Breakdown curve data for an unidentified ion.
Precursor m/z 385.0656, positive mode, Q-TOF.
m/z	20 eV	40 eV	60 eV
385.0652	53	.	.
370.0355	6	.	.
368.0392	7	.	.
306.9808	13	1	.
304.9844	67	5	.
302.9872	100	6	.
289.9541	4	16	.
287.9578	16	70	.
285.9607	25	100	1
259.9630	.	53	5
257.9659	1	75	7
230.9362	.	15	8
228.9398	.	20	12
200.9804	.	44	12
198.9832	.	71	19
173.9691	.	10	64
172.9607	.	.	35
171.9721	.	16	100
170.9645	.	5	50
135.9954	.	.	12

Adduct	[M+H]+
Fragments	302.9872 C10H9Cl2N4OS+
Formula	C16H18Cl2N4OS
Smiles	NC(=O)CSc1nnc(-c2ccc(Cl)cc2Cl)n1C1CCCCC1
